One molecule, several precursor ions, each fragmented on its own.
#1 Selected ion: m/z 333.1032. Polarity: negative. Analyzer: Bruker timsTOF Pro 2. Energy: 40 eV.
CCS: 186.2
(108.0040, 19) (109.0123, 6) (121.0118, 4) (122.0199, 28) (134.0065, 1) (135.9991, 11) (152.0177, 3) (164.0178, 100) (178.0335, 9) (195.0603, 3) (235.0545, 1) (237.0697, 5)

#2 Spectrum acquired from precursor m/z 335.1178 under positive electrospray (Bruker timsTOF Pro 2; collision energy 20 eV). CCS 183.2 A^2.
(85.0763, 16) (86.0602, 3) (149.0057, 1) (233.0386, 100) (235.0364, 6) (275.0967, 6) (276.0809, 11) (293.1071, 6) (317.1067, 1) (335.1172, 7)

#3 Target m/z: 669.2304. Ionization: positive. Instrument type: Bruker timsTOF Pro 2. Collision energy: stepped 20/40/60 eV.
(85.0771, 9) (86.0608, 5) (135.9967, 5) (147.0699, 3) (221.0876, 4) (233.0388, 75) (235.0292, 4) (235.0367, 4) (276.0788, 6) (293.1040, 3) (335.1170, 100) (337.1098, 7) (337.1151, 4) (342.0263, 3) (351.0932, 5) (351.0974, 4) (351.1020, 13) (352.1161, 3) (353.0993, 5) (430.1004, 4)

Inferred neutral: 334.1105 from 333.1032 as [M-H]-, 334.1105 from 335.1178 as [M+H]+, 334.1116 from 669.2304 as [2M+H]+
FORMULA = C15H18N4O3S
FRAGMENTS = from the [M+H]+ precursor, 293.1071 C13H17N4O2S+, 276.0809 C13H14N3O2S+, 275.0967 C13H15N4OS+, 233.0386 C11H9N2O2S+, 85.0763 C4H9N2+
SMILES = CC(=O)NCCNC(=O)c1ccc(SCc2nc(C)no2)cc1
NAME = N-{2-[(4-{[(3-methyl-1,2,4-oxadiazol-5-yl)methyl]sulfanyl}phenyl)formamido]ethyl}acetamide
